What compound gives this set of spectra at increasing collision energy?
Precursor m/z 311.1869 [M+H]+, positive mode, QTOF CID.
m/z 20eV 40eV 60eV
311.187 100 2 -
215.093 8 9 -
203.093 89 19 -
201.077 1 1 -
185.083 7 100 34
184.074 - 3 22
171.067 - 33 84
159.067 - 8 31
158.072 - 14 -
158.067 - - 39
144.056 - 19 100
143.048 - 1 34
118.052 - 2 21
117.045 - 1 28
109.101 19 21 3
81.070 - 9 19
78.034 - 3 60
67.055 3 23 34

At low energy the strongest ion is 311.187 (C18H23N4O+), but at high energy 144.056 (C8H6N3+) outgrows it.
- Key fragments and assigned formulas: 203.093 C10H11N4O+, 185.083 C10H9N4+, 171.067 C9H7N4+, 159.067 C8H7N4+, 158.072 C9H8N3+, 144.056 C8H6N3+, 118.052 C7H6N2+, 117.045 C7H5N2+
- Provide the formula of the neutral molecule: C18H22N4O
- What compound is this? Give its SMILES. N#Cc1c(N2CCOC3(CCCCCC3)C2)nc2ccccn12
